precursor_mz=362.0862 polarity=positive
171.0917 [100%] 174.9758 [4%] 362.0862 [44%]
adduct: [M+H]+
formula: C18H14ClF2N3O
fragments: 174.9758 C7H2ClF2O+, 171.0917 C11H11N2+
smiles: O=C(NCCc1ccn(-c2ccccc2)n1)c1cc(F)c(F)cc1Cl
instrument: Orbitrap ID-X
collision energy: NCE 20%
